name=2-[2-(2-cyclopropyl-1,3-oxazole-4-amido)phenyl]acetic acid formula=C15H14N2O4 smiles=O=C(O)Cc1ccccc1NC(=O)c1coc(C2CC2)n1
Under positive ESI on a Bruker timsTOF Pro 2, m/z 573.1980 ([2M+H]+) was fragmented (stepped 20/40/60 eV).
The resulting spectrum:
136.040 (100) [C7H6NO2+]  154.051 (6)  269.093 (60) [C15H13N2O3+]  287.103 (97) [C15H15N2O4+]
Collision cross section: 221.5
